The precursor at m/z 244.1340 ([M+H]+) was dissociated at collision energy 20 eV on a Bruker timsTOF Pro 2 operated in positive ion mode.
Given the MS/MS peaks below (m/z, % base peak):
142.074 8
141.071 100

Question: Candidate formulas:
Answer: C12H18FNO3 (-1.4 ppm), C6H19FN5O2P (+2.8 ppm), C15H17NO2 (+3.3 ppm), C9H19F2NO4 (-6.1 ppm), C8H14FN7O (+9.6 ppm); 10 CHNOPSFCl formulas within 10 ppm
Question: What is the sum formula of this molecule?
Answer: C15H17NO2
Question: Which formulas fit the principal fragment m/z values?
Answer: 141.071 C11H9+
Question: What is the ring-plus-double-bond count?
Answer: 8
Question: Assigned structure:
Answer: c1(CN(CC)CC(=O)O)ccc2ccccc2c1
